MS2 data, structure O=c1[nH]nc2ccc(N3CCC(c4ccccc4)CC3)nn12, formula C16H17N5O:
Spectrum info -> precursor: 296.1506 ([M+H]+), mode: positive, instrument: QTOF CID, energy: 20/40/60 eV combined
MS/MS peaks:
       M/Z      Abund Annotation
   79.0291       0.03
   80.0495       0.03     C5H6N+
   83.0605       0.02
   91.0543       0.11      C7H7+
   95.0605       0.03
  107.0605       0.03
  108.0587       0.03
  115.0549       0.04      C9H7+
  117.0700       0.05      C9H9+
  119.0608       0.04
  122.0716       0.02
  164.0574       0.05   C6H6N5O+
  198.1283       0.06
  227.1419       0.02
  254.1531       0.12
  296.1511       1.00 C16H18N5O+
CCS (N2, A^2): 175.7
